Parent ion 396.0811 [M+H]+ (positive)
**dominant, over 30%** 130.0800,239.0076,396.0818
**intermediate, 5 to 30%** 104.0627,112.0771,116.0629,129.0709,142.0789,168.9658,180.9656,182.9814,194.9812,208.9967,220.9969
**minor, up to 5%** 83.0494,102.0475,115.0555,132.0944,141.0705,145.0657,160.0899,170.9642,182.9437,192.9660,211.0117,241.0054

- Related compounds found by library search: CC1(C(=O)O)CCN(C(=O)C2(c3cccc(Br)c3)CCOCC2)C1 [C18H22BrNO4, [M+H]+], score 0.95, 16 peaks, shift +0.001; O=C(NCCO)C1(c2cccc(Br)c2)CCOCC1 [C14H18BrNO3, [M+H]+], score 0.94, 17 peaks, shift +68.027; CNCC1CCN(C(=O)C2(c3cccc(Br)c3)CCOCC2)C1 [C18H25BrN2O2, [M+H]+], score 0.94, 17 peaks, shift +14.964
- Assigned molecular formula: C18H22BrNO4
- Annotate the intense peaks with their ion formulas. 239.0076 C11H12BrO+, 168.9658 C7H6Br+, 130.0800 C10H10+
- Resolved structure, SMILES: O=C(O)C1CCN(C(=O)C2(c3cccc(Br)c3)CCOCC2)CC1
- Which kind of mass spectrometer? Bruker timsTOF Pro 2
- CE: stepped 20/40/60 eV
- CCS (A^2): 179.4
